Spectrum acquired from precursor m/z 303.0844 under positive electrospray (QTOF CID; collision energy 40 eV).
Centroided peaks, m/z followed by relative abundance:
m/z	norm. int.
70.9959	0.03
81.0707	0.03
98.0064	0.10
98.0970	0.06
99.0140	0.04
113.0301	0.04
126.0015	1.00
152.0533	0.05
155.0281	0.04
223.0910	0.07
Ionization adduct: [M+H]+. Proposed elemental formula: C12H18N2O3S2. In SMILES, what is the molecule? Cc1ncsc1C(=O)N1CCCCC(S(C)(=O)=O)C1.
